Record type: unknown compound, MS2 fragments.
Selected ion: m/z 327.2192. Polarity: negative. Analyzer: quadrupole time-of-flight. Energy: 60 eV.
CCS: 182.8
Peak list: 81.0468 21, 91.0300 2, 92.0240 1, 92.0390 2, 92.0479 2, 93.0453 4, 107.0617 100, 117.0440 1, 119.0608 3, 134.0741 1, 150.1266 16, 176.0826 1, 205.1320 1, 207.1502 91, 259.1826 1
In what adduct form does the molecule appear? [M-H]-. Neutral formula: C19H28N4O. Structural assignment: O=C(CN1CCCC1c1ccn[nH]1)NC1C2CC3CC(C2)CC1C3.
